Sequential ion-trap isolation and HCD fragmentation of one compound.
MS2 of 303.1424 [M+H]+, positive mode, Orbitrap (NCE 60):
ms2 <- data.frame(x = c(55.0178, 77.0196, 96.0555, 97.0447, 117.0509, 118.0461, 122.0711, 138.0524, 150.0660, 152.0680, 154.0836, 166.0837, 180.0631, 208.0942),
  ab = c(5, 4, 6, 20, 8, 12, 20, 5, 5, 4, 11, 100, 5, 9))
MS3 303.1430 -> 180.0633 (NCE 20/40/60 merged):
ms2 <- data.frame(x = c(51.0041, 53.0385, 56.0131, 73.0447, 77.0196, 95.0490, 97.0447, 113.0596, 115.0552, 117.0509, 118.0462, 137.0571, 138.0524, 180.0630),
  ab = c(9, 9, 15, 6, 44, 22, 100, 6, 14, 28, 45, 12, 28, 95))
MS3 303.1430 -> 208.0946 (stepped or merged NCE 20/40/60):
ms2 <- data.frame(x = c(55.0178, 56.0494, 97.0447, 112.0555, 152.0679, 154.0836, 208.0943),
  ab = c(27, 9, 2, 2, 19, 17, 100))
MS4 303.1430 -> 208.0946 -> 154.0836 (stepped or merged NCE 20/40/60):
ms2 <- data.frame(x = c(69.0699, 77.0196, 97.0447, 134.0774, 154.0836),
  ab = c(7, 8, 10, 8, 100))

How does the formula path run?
C13H18F3N4O+ -(C6H9N3)-> C7H9F3NO+
C13H18F3N4O+ -(C4H5N3)-> C9H13F3NO+ -(C3H2O)-> C6H11F3N+
Which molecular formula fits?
C13H17F3N4O
Candidate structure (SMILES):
O=C(C1CCc2nncn2C1)N1CCC(C(F)(F)F)CC1
